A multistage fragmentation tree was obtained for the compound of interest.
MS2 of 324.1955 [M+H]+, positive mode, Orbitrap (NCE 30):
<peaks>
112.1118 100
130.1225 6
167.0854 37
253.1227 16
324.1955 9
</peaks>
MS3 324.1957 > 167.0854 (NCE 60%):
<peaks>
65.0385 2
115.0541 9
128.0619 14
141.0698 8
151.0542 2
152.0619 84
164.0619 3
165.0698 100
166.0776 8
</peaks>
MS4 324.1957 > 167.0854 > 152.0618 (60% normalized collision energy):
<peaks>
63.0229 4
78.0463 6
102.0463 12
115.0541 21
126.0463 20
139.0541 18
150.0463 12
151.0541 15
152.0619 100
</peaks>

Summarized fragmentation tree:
C21H26NO2+ -(C8H15NO2)-> C13H11+ -(CH3)-> C12H8+
formula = C21H25NO2
smiles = CC(CN1CCCC1)OC(=O)C(c1ccccc1)c1ccccc1
name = 1-pyrrolidin-1-ylpropan-2-yl 2,2-diphenylacetate
